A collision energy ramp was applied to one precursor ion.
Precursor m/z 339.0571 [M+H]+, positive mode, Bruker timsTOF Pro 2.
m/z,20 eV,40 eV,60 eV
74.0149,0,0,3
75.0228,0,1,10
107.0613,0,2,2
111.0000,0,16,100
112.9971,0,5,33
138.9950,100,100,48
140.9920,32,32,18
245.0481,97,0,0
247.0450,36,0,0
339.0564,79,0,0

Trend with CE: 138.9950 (C7H4ClO+) dominant early, 111.0000 (C6H4Cl+) dominant late.
Fragmentation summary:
245.0481 C13H10ClN2O+; 138.9950 C7H4ClO+; 111.0000 C6H4Cl+; 75.0228 C6H3+
What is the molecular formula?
C15H15ClN2O3S
Putative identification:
3-chloro-N-(4-ethanesulfonamidophenyl)benzamide
SMILES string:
CCS(=O)(=O)Nc1ccc(NC(=O)c2cccc(Cl)c2)cc1
